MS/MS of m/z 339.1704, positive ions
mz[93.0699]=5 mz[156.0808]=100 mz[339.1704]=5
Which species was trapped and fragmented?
[M+H]+
Suggest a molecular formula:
C20H22N2O3
Structure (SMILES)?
O=C(O)C12CCC(C(=O)NCCc3cnc4ccccc4c3)(CC1)C2
MS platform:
Orbitrap ID-X
CE:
NCE 45%
